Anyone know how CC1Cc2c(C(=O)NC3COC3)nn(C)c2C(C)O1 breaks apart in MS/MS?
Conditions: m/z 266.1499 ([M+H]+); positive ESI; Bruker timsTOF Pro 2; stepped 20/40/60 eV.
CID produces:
| m/z | rel. int. |
|---|---|
| 80.0500 | 22 |
| 120.0577 | 36 |
| 122.0721 | 24 |
| 148.0878 | 328 |
| 149.0728 | 350 |
| 192.1138 | 455 |
| 193.0997 | 340 |
| 222.1244 | 33 |
| 266.1506 | 999 |
Collision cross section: 162.3
